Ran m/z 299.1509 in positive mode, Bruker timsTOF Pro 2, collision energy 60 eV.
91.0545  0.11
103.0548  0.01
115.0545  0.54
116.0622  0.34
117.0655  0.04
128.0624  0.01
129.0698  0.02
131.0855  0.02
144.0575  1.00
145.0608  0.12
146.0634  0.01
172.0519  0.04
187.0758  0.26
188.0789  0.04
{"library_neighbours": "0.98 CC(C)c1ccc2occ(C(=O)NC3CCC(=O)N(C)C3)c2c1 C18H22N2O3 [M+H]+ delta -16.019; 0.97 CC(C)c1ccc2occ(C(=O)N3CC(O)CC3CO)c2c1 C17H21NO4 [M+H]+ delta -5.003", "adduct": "[M+H]+", "neutral_mass": "298.1430", "formula": "C16H18N4O2", "precursor_ion": "C16H19N4O2+", "fragments": "187.0758 C12H11O2+; 116.0622 C9H8+; 115.0545 C9H7+", "rdbe": "10", "smiles": "CC(C)c1ccc2occ(C(=O)NCc3ncn(C)n3)c2c1"}
